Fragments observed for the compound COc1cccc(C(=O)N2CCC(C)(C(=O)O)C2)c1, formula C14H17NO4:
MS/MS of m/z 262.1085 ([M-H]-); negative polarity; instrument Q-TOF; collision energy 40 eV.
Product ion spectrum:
Product m/z	Height	Ion
92.0264	87	C6H4O-
102.0339	8	C7H4N-
107.0503	100	C7H7O-
118.0305	4	C7H4NO-
147.0317	6	C8H5NO2-
148.0405	14	C8H6NO2-
150.0561	88	C8H8NO2-
173.0602	5	C11H9O2-
189.0918	18	C12H13O2-
202.0877	16	C12H12NO2-
218.1177	40	C13H16NO2-
Collision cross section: 161.9
